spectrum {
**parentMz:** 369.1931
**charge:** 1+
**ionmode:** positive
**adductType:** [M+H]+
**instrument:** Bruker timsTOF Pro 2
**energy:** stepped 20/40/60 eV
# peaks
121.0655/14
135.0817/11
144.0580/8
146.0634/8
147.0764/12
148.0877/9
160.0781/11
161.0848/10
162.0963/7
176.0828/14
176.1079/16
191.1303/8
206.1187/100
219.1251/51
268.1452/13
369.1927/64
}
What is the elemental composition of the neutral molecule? C20H24N4O3. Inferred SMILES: o1nc(-c2cnn(C)c2C)cc1CN1CCOC(c2cccc(OC)c2)C1. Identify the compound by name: 4-{[3-(1,5-dimethyl-1H-pyrazol-4-yl)-1,2-oxazol-5-yl]methyl}-2-(3-methoxyphenyl)morpholine.
